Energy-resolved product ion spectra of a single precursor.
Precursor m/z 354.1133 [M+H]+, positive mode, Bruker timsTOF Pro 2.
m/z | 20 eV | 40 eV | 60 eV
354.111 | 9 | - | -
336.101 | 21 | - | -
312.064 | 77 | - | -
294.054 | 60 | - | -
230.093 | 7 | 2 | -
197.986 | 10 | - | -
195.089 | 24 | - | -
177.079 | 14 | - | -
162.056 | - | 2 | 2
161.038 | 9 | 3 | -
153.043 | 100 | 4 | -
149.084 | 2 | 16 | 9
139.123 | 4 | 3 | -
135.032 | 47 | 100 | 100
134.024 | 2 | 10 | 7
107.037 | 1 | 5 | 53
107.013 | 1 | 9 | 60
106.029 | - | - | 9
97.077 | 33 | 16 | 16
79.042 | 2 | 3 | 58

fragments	336.101 C15H18N3O4S+; 312.064 C12H14N3O5S+; 294.054 C12H12N3O4S+; 177.079 C10H11NO2+; 149.084 C9H11NO+; 135.032 C7H5NO2+; 134.024 C7H4NO2+; 107.037 C6H5NO+
formula	C15H19N3O5S
smiles	Cc1cnn(C)c1S(=O)(=O)Nc1cccc(C(=O)O)c1OC(C)C
name	3-(1,4-dimethyl-1H-pyrazole-5-sulfonamido)-2-(propan-2-yloxy)benzoic acid
